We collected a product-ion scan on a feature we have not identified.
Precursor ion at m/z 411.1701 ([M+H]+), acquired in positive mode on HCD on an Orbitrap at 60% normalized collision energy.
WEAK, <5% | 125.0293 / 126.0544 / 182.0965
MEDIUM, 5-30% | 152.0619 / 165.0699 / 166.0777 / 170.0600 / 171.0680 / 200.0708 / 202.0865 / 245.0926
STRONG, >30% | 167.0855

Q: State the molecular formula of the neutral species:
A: C26H22N2O3
Q: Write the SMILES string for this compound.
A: COc1cc(=O)n(-c2ccccc2)cc1C(=O)NC(c1ccccc1)c1ccccc1
